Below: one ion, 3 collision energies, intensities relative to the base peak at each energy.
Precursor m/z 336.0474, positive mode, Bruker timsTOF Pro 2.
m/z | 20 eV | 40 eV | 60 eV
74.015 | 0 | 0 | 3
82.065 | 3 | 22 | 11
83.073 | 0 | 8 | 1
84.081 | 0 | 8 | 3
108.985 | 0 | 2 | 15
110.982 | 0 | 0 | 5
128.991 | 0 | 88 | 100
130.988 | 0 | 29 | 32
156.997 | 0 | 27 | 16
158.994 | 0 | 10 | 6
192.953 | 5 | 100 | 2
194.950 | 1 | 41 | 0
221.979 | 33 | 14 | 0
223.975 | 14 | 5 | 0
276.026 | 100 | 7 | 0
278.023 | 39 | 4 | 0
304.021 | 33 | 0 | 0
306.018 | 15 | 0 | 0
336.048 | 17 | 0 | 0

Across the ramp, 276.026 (C11H12ClFNO2S+) is the base peak at the low end and 128.991 (C6H3ClF+) at the high end.
- Which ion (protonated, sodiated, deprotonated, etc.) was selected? [M+H]+
- Base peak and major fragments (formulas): 304.021 C12H12ClFNO3S+, 276.026 C11H12ClFNO2S+, 221.979 C7H6ClFNO2S+, 192.953 C6H3ClFO2S+, 128.991 C6H3ClF+, 82.065 C5H8N+
- What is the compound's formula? C13H15ClFNO4S
- Tentative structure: COC(=O)C1CCN(S(=O)(=O)c2ccc(F)c(Cl)c2)CC1
